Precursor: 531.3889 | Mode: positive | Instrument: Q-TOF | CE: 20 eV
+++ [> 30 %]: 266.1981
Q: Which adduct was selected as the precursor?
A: [2M+H]+
Q: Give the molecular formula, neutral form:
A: C13H23N5O
Q: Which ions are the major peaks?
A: 266.1981 C13H24N5O+
Q: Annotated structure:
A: CC(C)CCn1cc(C(=O)N2CCNC(C)C2)nn1
